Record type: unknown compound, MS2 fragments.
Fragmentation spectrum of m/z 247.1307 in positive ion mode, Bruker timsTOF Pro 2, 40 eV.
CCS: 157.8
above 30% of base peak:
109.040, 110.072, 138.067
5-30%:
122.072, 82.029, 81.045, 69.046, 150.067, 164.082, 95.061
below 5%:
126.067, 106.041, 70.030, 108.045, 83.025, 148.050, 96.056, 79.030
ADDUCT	[M+H]+
NEUTRAL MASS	246.1229
PRECURSOR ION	C11H15N6O+
FRAGMENTS	138.067 C6H8N3O+; 122.072 C6H8N3+; 110.072 C5H8N3+; 109.040 C5H5N2O+; 81.045 C4H5N2+
FORMULA	C11H14N6O
RDBE	8
GROUPS	methoxy, aniline nitrogen, pyrimidine
SMILES	COc1ccnc(N2CC(c3n[nH]c(C)n3)C2)n1
